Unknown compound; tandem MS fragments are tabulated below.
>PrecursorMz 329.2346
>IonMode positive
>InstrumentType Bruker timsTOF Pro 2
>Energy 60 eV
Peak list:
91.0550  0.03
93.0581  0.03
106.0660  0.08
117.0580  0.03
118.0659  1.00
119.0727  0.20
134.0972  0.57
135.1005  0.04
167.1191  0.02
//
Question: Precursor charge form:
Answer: [M+H]+
Question: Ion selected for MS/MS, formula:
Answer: C19H29N4O+
Question: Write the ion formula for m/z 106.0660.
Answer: C7H8N+
Question: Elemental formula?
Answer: C19H28N4O
Question: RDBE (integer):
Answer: 8
Question: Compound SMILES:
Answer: CCc1cccnc1C(C)NCC1CCCOC1c1ccnn1C
